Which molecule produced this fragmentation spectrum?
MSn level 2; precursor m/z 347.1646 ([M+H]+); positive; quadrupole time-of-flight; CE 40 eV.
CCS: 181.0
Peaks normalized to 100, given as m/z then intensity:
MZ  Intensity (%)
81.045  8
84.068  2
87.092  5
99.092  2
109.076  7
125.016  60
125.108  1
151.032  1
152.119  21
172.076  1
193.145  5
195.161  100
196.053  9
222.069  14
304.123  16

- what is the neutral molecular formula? C18H23ClN4O
- Write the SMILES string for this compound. O=C(Cc1ccccc1Cl)N1CCN(CCCc2cn[nH]c2)CC1
